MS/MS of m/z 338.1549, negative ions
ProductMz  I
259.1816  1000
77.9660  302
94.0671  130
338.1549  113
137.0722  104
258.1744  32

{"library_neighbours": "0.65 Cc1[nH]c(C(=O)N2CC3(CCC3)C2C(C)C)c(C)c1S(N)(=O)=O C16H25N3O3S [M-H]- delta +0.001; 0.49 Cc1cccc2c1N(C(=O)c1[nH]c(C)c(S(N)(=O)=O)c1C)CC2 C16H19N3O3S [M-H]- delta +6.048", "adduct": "[M-H]-", "neutral_mass": "339.1617", "formula": "C16H25N3O3S", "precursor_ion": "C16H24N3O3S-", "fragments": "259.1816 C16H23N2O-, 94.0671 C6H8N-, 77.9660 NO2S-", "groups": "amide, sulfonamide, pyrrolidine", "smiles": "C1(C2CCCC2)CCCN1C(=O)c1[nH]c(C)c(S(N)(=O)=O)c1C", "instrument": "Bruker timsTOF Pro 2", "collision_energy": "40 eV", "ccs": "183.9"}
